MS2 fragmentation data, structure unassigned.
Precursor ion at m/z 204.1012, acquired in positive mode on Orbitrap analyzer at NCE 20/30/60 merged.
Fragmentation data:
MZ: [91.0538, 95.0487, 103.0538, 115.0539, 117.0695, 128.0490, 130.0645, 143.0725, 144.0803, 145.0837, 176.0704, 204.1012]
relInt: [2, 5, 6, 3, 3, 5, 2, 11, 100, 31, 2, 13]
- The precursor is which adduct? [M+H]+
- Which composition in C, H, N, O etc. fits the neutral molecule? C12H13NO2
- Compound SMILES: Cn1cc(CCC(=O)O)c2ccccc21
